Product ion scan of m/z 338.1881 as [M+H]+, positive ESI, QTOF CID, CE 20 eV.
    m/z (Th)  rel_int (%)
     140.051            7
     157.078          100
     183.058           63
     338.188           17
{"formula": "C17H24FN3O3", "fragments": "183.058 C8H8FN2O2+; 157.078 C7H10FN2O+; 140.051 C7H7FNO+", "smiles": "COc1ccnc(CNC(=O)NC2CC3(COC(C)(C)C3)C2)c1F"}
